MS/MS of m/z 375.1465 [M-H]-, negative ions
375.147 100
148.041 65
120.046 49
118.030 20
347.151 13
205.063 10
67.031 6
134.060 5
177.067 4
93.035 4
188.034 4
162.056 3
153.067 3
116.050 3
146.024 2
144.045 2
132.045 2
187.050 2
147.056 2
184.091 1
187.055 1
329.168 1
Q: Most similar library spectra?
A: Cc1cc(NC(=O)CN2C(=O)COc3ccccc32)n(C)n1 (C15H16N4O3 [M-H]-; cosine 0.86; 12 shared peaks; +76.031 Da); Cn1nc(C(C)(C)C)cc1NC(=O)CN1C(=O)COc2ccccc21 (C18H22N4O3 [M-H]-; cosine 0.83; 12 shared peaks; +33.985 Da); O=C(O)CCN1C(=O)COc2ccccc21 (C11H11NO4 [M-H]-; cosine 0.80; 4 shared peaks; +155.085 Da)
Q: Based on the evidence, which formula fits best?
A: C21H20N4O3
Q: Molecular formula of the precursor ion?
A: C21H19N4O3-
Q: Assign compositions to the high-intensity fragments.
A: 347.151 C20H19N4O2-, 205.063 C10H9N2O3-, 148.041 C8H6NO2-, 120.046 C7H6NO-, 118.030 C7H4NO-
Q: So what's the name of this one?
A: 2-(3-oxo-3,4-dihydro-2H-1,4-benzoxazin-4-yl)-N-({2-[(1H-pyrazol-1-yl)methyl]phenyl}methyl)acetamide
Q: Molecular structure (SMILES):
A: O=C(CN1C(=O)COc2ccccc21)NCc1ccccc1Cn1cccn1
Q: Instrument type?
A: Bruker timsTOF Pro 2
Q: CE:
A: stepped 20/40/60 eV
Q: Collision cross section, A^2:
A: 196.2
